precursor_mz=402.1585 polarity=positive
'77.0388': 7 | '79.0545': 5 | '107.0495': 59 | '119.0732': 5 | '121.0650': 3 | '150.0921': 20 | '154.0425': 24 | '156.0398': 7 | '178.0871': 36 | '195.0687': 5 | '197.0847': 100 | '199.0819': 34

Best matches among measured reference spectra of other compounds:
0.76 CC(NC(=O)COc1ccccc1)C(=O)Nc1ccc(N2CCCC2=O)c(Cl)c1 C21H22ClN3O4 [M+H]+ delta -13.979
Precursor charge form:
[M+H]+
Monoisotopic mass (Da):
401.1506
Assigned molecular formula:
C21H24ClN3O3
Assigned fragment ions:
197.0847 C10H14ClN2+; 195.0687 C10H12ClN2+; 178.0871 C10H12NO2+; 154.0425 C8H9ClN+; 150.0921 C9H12NO+; 107.0495 C7H7O+; 79.0545 C6H7+; 77.0388 C6H5+
Translate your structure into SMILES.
c1ccc(N2CCN(C(=O)C(C)NC(=O)COc3ccccc3)CC2)cc1Cl
Name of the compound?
N-{1-[4-(3-chlorophenyl)piperazin-1-yl]-1-oxopropan-2-yl}-2-phenoxyacetamide
Instrument:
Bruker timsTOF Pro 2
Which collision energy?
40 eV
CCS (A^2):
196.7
